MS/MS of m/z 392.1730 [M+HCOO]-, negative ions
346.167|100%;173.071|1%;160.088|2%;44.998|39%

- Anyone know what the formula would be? C20H21N5O
- Fragmentation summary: 346.167 C20H20N5O-
- What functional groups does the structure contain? amide, benzene ring, indole, pyrazole, pyrimidine
- Give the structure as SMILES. c1nc2cc(C)nn2cc1CCCNC(=O)Cn1ccc2ccccc21
- MS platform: Orbitrap ID-X
- Collision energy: NCE 15
